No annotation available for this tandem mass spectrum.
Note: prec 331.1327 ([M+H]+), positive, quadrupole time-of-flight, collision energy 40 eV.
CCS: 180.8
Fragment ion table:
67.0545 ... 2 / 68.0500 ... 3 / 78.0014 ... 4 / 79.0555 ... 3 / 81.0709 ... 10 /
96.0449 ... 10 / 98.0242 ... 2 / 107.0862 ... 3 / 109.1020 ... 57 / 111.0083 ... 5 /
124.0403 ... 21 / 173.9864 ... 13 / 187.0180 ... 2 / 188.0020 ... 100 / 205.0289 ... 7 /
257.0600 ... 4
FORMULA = C14H22N2O5S
SMILES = O=C(NC1CC(C)(C)OC1(C)C)c1ccc(S(=O)(=O)NC)o1
